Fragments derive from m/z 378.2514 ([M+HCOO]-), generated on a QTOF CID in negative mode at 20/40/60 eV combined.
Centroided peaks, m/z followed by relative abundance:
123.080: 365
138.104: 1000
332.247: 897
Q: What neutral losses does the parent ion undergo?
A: CH2O2 (formic acid from the adduct) to 332.247
Q: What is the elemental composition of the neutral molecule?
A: C18H31N5O
Q: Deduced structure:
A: CCCc1cc(NC(=O)NC2CCN(CC3CCCC3)C2)n(C)n1
